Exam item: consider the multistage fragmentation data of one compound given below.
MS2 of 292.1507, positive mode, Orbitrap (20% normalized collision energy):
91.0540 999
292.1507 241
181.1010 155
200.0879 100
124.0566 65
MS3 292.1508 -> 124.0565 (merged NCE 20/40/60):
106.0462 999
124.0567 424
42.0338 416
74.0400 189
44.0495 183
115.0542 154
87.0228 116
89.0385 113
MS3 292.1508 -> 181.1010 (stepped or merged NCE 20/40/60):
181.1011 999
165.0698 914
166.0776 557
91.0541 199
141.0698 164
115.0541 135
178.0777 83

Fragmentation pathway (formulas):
C17H20F2NO+ -(C13H12)-> C4H8F2NO+
C17H20F2NO+ -(C3H7F2NO)-> C14H13+
{"adduct": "[M+H]+", "formula": "C17H19F2NO", "smiles": "OCC(F)(F)CN(Cc1ccccc1)Cc1ccccc1"}
